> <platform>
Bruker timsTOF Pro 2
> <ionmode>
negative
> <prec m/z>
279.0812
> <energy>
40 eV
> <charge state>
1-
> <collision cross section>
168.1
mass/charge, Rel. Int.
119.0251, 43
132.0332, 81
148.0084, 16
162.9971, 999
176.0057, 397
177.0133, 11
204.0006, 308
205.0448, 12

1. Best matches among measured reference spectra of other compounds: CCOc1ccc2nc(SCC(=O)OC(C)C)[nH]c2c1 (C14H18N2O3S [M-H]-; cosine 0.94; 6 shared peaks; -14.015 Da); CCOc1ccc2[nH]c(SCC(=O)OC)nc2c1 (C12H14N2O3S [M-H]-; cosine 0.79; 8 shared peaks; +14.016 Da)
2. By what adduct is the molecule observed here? [M-H]-
3. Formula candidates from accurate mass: C13H16N2O3S (+1.1 ppm), C10H14F2N2O5 (+5.0 ppm), C13H16F4S (-8.6 ppm), C11H15F3N2OS (+9.8 ppm); 35 CHNOPSFCl formulas within 10 ppm
4. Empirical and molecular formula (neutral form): C13H16N2O3S
5. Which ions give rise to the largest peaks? 204.0006 C9H4N2O2S-, 176.0057 C8H4N2OS-, 162.9971 C7H3N2OS-, 132.0332 C7H4N2O-
6. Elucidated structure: [nH]1c(SCC(=O)OCC)nc2ccc(OCC)cc12
